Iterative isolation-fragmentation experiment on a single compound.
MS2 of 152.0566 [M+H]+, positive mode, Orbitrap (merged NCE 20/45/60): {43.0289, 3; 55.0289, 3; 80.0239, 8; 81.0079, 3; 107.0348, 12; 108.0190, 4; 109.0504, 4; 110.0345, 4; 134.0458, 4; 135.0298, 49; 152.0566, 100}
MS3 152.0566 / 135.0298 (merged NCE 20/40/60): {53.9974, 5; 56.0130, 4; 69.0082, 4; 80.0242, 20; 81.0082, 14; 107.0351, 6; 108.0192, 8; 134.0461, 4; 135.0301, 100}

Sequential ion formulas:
C5H6N5O+, minus H3N gives C5H3N4O+
Question: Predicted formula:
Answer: C5H5N5O
Question: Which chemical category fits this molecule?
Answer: Organoheterocyclic compounds > Imidazopyrimidines
Question: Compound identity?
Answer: Isoxanthopterin
Question: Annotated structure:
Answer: Nc1[nH]c(=O)nc2nc[nH]c12
